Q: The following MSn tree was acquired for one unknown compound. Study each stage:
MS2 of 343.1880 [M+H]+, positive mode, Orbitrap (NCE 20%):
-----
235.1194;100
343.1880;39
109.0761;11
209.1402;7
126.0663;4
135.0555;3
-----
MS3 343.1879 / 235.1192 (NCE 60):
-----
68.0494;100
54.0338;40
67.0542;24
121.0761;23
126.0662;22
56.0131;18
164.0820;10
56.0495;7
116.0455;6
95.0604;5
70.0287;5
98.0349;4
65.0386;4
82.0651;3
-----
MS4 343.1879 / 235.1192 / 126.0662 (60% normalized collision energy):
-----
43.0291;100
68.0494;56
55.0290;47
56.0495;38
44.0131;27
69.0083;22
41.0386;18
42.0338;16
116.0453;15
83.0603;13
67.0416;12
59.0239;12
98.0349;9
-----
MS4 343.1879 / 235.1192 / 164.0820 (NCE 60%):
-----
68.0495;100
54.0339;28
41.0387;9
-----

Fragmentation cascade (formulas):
C17H23N6O2+, minus C6H8N2 gives C11H15N4O2+, minus C6H7NO gives C5H8N3O+
C17H23N6O2+, minus C6H8N2 gives C11H15N4O2+, minus C3H5NO gives C8H10N3O+
1. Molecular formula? C17H22N6O2
2. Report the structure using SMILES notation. c1cc(CNC(=O)N2CCC(n3nc(C4CC4)[nH]c3=O)CC2)ccn1
3. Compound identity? 4-(3-cyclopropyl-5-hydroxy-1H-1,2,4-triazol-1-yl)-N-[(pyridin-4-yl)methyl]piperidine-1-carboxamide
